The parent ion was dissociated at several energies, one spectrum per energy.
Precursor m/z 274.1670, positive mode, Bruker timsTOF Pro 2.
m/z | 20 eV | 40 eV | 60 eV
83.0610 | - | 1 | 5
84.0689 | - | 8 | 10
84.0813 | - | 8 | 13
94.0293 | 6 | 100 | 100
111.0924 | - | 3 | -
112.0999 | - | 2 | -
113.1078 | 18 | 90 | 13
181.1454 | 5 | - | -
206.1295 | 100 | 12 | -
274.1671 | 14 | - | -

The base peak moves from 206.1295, C11H16N3O+, at the lowest energy to 94.0293, C5H4NO+, at the highest.
adduct	[M+H]+
fragments	206.1295 C11H16N3O+, 113.1078 C6H13N2+, 94.0293 C5H4NO+, 84.0813 C5H10N+
formula	C14H19N5O
smiles	CCN1CCN(C(=O)c2cc[nH]c2)CC1c1ncc[nH]1
